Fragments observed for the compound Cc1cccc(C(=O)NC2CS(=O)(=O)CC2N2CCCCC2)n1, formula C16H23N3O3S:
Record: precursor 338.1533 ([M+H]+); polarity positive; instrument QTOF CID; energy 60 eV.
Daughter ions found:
	86.097/2 C5H12N+
	92.050/100 C6H6N+
	112.112/2 C7H14N+
	119.061/15 C7H7N2+
	120.045/5 C7H6NO+
	138.128/3 C9H16N+
	145.077/5 C9H9N2+
Collision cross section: 178.6
